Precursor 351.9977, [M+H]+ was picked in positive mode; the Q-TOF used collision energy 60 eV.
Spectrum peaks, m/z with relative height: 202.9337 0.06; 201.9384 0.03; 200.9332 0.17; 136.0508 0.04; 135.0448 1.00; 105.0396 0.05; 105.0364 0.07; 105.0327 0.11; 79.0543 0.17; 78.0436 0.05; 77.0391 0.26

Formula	C15H11BrFNO3
Smiles	O=C(NCc1ccc2c(c1)OCO2)c1ccc(Br)cc1F
Name	N-[(1,3-dioxaindan-5-yl)methyl]-4-bromo-2-fluorobenzamide
